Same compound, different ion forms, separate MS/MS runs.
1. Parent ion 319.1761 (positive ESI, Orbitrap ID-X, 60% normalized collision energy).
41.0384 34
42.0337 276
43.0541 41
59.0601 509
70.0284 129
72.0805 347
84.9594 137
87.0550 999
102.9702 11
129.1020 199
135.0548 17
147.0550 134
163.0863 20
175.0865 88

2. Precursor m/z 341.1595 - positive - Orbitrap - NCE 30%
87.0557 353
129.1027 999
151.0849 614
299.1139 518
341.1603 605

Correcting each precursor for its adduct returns 318.1688 from 319.1761 as [M+H]+, 318.1703 from 341.1595 as [M+Na]+.
{"formula": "C16H22N4O3", "fragments": "from the [M+Na]+ precursor, 151.0849 C6H12N2NaO+, 129.1027 C6H13N2O+, 87.0557 C3H7N2O+", "smiles": "CCOc1ccc(-c2noc(CN(CC(N)=O)C(C)C)n2)cc1"}
